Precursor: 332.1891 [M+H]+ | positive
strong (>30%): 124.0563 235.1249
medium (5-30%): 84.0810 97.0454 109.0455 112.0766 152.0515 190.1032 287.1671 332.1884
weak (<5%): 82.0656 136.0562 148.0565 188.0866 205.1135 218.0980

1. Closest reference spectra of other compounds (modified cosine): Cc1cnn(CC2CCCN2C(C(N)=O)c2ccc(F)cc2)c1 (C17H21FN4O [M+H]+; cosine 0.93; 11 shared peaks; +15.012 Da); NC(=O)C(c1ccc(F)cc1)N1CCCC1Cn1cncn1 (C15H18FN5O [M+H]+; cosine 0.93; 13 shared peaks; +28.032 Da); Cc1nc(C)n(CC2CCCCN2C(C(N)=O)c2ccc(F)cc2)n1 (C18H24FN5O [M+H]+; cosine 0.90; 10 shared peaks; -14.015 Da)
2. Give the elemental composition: C17H22FN5O
3. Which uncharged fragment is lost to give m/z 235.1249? C4H7N3
4. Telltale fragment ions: 109.0455 = fluorobenzyl
5. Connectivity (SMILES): Cc1nc(C)n(CC2CCCN2C(C(N)=O)c2ccc(F)cc2)n1
6. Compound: 2-{2-[(3,5-dimethyl-1H-1,2,4-triazol-1-yl)methyl]pyrrolidin-1-yl}-2-(4-fluorophenyl)acetamide
7. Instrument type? Bruker timsTOF Pro 2
8. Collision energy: 20/40/60 eV combined
9. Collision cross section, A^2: 174.4
